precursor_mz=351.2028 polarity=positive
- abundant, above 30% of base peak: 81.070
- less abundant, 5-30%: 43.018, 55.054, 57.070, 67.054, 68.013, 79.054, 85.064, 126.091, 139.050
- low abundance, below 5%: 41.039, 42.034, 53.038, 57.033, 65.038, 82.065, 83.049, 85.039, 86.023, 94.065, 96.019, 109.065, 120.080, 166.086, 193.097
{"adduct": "[M+H]+", "neutral_mass": "350.1954", "formula": "C17H26N4O4", "smiles": "CCOC(=O)C1CCC(NC(=O)c2cn(C3CCOCC3)nn2)CC1", "instrument": "Orbitrap ID-X", "collision_energy": "60% (normalized)"}
